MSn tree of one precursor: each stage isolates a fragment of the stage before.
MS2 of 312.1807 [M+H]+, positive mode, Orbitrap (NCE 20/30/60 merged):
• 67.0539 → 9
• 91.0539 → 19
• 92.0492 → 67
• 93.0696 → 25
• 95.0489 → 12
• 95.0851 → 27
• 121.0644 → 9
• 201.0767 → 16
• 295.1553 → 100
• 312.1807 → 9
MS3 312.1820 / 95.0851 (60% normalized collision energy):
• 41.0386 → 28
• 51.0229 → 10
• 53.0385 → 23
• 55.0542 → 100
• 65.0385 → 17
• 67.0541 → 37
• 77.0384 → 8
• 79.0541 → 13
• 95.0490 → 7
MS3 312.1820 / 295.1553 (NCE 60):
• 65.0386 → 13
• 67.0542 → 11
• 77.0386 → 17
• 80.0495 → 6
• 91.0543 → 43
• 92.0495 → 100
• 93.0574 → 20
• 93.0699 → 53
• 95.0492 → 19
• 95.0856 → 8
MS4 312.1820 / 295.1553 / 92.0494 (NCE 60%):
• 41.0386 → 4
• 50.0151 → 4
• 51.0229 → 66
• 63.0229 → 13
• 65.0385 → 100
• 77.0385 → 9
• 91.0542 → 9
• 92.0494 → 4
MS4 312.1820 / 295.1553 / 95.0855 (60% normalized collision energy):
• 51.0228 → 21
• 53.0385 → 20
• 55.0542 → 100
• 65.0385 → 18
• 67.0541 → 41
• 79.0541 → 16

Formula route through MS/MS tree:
C17H22N5O+, minus C10H11N5O gives C7H11+
C17H22N5O+, minus H3N gives C17H19N4O+, minus C11H13N3O gives C6H6N+
C17H22N5O+, minus H3N gives C17H19N4O+, minus C10H8N4O gives C7H11+
Chemical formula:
C17H21N5O
SMILES:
c1cncc(Cn2cc(NC(=O)C3CC4CC(N)C4C3)cn2)c1
